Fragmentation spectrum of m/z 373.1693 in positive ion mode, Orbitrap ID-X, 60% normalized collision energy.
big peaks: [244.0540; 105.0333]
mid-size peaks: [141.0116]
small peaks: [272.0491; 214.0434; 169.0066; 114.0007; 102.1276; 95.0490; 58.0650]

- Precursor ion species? [M+H]+
- Possible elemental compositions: C19H24N4O2S (+0.1 ppm), C15H29FO7S (+0.6 ppm), C12H24N10S2 (-1.8 ppm), C16H25FN4O3S (-3.0 ppm); 40 CHNOPSFCl formulas within 5 ppm
- Neutral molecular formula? C19H24N4O2S
- Annotated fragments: 244.0540 C12H10N3OS+; 105.0333 C7H5O+; 95.0490 C6H7O+
- Class-specific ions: 105.0333 = benzoyl
- Which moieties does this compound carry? amide, thioether, benzene ring
- Can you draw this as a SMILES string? CC(C)N(C(=O)CSc1ccc(NC(=O)c2ccccc2)nn1)C(C)C
